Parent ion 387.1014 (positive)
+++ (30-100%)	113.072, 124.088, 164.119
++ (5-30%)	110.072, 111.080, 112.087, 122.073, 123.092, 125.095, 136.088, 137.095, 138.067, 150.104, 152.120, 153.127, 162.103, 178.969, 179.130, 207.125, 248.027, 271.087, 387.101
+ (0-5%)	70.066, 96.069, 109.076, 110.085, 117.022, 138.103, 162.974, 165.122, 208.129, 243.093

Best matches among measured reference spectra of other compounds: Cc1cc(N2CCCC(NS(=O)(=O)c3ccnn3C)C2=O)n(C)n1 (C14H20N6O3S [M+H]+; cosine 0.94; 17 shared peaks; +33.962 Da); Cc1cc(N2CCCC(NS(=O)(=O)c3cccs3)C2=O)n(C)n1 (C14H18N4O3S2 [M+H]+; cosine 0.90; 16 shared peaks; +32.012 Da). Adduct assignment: [M+H]+. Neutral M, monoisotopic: 386.0928. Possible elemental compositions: C25H16F2S (+0.1 ppm), C14H19ClN6O3S (+3.5 ppm), C11H23Cl2F3N4OS (+5.1 ppm), C17H15FN6O2S (-5.2 ppm), C14H23ClO10 (-10.0 ppm); 182 CHNOPSFCl formulas within 10 ppm. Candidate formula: C14H19ClN6O3S. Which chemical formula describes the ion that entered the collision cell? C14H20ClN6O3S+. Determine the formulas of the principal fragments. 179.130 C9H15N4+, 178.969 C4H4ClN2O2S+, 164.119 C9H14N3+, 124.088 C6H10N3+, 113.072 C5H9N2O+. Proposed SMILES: Cc1cc(N2CCCC(NS(=O)(=O)c3c(Cl)cnn3C)C2=O)n(C)n1. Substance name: 4-chloro-N-[1-(1,3-dimethyl-1H-pyrazol-5-yl)-2-oxopiperidin-3-yl]-1-methyl-1H-pyrazole-5-sulfonamide. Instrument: Bruker timsTOF Pro 2. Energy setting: 40 eV. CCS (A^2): 185.4.
